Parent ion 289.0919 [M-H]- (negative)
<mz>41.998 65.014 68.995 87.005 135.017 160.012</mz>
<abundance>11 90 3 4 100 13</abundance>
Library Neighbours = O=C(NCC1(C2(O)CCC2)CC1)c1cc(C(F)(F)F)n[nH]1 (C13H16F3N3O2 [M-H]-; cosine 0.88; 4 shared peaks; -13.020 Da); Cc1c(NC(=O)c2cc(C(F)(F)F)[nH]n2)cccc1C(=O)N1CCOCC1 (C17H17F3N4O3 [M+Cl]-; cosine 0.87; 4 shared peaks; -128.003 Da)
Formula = C11H13F3N4O2
Name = 1-[3-(trifluoromethyl)-1H-pyrazole-5-carbonyl]piperidine-3-carboxamide
Smiles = NC(=O)C1CCCN(C(=O)c2cc(C(F)(F)F)[nH]n2)C1
Instrument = Orbitrap ID-X
Collision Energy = NCE 60%
